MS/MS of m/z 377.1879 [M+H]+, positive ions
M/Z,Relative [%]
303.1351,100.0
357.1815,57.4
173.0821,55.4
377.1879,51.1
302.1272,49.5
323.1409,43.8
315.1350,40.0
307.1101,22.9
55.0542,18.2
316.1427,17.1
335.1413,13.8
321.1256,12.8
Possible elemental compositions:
C21H21FN6 (-1.5 ppm), C15H29ClN6OS (-1.6 ppm), C20H25FN2O4 (+2.1 ppm), C10H26F2N8O3S (-2.8 ppm), C17H29ClF4O2 (+3.7 ppm); 39 CHNOPSFCl formulas within 5 ppm
Formula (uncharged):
C21H21FN6
Which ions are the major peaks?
357.1815 C21H21N6+; 323.1409 C17H16FN6+; 315.1350 C18H15N6+; 307.1101 C16H12FN6+; 303.1351 C17H15N6+; 302.1272 C17H14N6+; 173.0821 C9H9N4+; 55.0542 C4H7+
Which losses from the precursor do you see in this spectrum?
FH (hydrogen fluoride) to 357.1815
Compound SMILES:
Cc1c(F)c(Nc2ccc(-c3cn(C)cn3)cn2)cc2c1ncn2CC1CC1
Which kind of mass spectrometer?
Orbitrap ID-X
Energy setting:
NCE 45%
